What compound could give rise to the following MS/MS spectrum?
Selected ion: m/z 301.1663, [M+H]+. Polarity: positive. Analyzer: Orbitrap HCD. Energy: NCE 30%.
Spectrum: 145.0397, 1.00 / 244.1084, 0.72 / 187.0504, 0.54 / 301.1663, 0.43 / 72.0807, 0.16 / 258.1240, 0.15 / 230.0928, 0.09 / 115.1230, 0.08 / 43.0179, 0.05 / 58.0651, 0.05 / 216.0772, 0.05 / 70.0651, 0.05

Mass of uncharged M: 300.1586. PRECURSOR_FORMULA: C16H21N4O2+. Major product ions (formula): 244.1084 C13H14N3O2+; 187.0504 C10H7N2O2+; 145.0397 C8H5N2O+. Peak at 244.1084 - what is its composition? C13H14N3O2+. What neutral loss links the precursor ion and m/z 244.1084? C3H7N. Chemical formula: C16H20N4O2. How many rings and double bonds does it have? 9. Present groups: amide, tertiary amine, pyridine. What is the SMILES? Cc1onc(-c2cccnc2)c1C(=O)N1CCCN(C)CC1.
